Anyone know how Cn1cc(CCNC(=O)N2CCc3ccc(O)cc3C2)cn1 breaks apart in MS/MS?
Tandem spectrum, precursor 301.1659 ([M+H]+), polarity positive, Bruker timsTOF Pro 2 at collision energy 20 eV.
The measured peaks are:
major [> 30 %]: m/z 176.071 [C10H10NO2+]; 150.092 [C9H12NO+]
moderate [5–30 %]: m/z 301.166 [C16H21N4O2+]; 109.076 [C6H9N2+]
minor [≤ 5 %]: m/z 133.066 [C9H9O+]; 152.082 [C7H10N3O+]; 158.060 [C10H8NO+]
